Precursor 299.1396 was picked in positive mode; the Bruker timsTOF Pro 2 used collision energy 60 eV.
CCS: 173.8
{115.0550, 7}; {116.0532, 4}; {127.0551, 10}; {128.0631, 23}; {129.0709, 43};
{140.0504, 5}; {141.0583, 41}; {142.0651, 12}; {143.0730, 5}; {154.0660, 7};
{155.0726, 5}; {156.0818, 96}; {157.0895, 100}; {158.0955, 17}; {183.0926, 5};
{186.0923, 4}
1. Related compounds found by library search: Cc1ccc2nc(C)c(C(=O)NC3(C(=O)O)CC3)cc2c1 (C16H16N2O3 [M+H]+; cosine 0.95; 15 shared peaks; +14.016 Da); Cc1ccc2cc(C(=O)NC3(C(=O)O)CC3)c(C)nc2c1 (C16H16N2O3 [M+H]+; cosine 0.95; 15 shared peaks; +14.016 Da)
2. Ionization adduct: [M+H]+
3. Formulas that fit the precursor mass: C17H18N2O3 (+1.9 ppm), C8H23N6O2PS (-5.9 ppm), C13H24ClFO4 (-8.0 ppm), C11H23ClN2O5 (+9.3 ppm), C14H22N2O3S (-9.4 ppm); 33 CHNOPSFCl formulas within 10 ppm
4. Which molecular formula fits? C17H18N2O3
5. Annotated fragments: 157.0895 C11H11N+; 156.0818 C11H10N+; 141.0583 C10H7N+
6. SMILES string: Cc1ccc2nc(C)c(C(=O)NC3(C(=O)O)CCC3)cc2c1
